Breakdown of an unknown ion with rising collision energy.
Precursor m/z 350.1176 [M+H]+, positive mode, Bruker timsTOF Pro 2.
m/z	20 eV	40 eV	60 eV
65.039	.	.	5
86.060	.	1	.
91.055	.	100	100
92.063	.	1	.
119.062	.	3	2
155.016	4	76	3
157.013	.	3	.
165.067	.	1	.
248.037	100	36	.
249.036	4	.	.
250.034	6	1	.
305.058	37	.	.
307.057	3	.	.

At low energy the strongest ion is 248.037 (C12H10NO3S+), but at high energy 91.055 (C7H7+) outgrows it.
- Which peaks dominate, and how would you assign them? 305.058 C14H13N2O4S+; 248.037 C12H10NO3S+; 155.016 C7H7O2S+; 91.055 C7H7+
- From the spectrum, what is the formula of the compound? C16H19N3O4S
- 2D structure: CCNC(=O)CNC(=O)c1ccn(S(=O)(=O)c2ccc(C)cc2)c1
